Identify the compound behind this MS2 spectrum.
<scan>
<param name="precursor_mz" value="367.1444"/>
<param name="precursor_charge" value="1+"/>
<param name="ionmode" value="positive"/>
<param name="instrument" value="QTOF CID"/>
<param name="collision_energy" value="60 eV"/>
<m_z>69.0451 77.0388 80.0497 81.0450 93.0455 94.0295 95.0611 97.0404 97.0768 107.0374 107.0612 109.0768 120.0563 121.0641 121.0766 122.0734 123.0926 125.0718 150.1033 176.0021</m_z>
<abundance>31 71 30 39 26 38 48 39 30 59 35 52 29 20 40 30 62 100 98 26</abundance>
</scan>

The [M+H]+ assignment implies a neutral mass of 367.1444 - 1.0073 = 366.1371 Da.
Entry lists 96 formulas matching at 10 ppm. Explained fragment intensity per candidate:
C11H17F3N8O3 -1.2 ppm, 100%
C14H16F2N8O2 +1.9 ppm, 100%
C16H22N4O4S +2.6 ppm, 100%
Equally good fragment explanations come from C16H22N4O4S and C11H17F3N8O3. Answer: C16H22N4O4S, with +2.6 ppm error and RDBE 8.
Breaking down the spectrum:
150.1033 C8H12N3+, loss of C8H11NO4S
125.0718 C6H9N2O+, loss of C10H14N2O3S
123.0926 C7H11N2+, loss of C9H12N2O4S
109.0768 C6H9N2+, loss of C10H14N2O4S
95.0611 C5H7N2+, loss of C11H16N2O4S
Formula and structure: C16H22N4O4S; CCOc1ccc(S(=O)(=O)N2CCOC(c3cnn(CC)c3)C2)cn1
Can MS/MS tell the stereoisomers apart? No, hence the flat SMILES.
